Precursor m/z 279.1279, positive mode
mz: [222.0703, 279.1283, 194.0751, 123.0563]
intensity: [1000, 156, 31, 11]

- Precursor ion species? [M+H]+
- Which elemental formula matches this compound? C13H18N4OS
- Fragment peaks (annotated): 222.0703 C10H12N3OS+; 194.0751 C9H12N3S+
- Assigned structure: C=CCNC(=O)CSc1nnc(C2CC2)n1C1CC1
- Which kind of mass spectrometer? Bruker timsTOF Pro 2
- Which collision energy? 20 eV
- CCS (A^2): 164.1
